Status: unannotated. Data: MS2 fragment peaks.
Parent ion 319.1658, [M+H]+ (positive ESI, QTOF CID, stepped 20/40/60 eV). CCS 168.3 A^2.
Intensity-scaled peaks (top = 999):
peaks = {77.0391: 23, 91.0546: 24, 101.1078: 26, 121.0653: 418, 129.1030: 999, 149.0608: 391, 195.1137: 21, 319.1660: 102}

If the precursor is [M+H]+, then M = 319.1658 - 1.0073 = 318.1585 Da.
Formula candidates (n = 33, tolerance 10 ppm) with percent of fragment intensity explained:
C10H22N8O2S -0.4 ppm, 100%
C17H22N2O4 +1.8 ppm, 100%
C11H23N6O3P +5.0 ppm, 100%
Rather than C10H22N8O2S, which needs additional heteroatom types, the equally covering C17H22N2O4 is selected (+1.8 ppm, RDBE 8).
Fragment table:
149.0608 C9H9O2+, loss of C8H14N2O2
129.1030 C6H13N2O+, loss of C11H10O3
121.0653 C8H9O+, loss of C9H14N2O3
The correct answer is 2-(6-methoxy-2,3-dihydro-1-benzofuran-3-yl)-N-methyl-N-(1-methyl-2-oxopyrrolidin-3-yl)acetamide, C17H22N2O4, SMILES COc1ccc2c(c1)OCC2CC(=O)N(C)C1CCN(C)C1=O.
Positional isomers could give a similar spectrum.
